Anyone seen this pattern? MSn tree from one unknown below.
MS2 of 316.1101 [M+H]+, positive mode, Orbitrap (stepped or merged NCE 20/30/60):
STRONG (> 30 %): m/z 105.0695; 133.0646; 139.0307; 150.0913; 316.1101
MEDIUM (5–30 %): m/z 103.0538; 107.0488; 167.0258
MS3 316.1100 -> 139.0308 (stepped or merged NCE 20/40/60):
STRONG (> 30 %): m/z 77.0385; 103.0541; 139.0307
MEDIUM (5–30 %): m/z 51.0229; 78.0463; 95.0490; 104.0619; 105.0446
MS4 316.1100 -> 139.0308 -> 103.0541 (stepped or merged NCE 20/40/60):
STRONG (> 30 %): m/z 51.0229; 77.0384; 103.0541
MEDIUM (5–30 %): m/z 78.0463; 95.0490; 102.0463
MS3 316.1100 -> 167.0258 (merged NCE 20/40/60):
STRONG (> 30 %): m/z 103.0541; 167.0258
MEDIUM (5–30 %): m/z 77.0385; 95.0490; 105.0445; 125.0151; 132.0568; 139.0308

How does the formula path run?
C18H19ClNO2+ -(C10H11NO2)-> C8H8Cl+ -(ClH)-> C8H7+
C18H19ClNO2+ -(C9H11NO)-> C9H8ClO+
{"formula": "C18H18ClNO2", "smiles": "O=C(CCc1cccc(Cl)c1)NCC1COc2ccccc21"}
